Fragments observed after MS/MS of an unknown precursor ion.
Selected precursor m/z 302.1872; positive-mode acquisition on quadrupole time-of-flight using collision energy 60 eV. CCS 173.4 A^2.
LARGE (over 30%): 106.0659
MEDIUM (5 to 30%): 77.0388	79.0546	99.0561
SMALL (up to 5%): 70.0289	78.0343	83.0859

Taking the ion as [M+H]+, the neutral mass is 302.1872 - 1.0073 = 301.1799 Da.
Candidates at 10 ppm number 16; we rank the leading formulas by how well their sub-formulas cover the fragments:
C14H24FN3O3 -0.8 ppm, 100%
C17H23N3O2 +3.0 ppm, 100%
C10H20FN9O +8.1 ppm, 100%
Equal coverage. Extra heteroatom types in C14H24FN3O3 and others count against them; C17H23N3O2 stands (+3.0 ppm, RDBE 8).
Which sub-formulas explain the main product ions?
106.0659 C7H8N+, loss of C10H16N2O2
99.0561 C4H7N2O+, loss of C13H17NO
83.0859 C6H11+, loss of C11H13N3O2
79.0546 C6H7+, loss of C11H17N3O2
77.0388 C6H5+, loss of C11H19N3O2; phenyl
Fragments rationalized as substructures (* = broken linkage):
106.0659 *Cc1ccccc1N*
99.0561 *CN1CCNC1=O
83.0859 *CC1CCCC1
79.0546 *c1ccccc1*
Correct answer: O=C(CC1CCCC1)Nc1ccccc1CN1CCNC1=O with formula C17H23N3O2
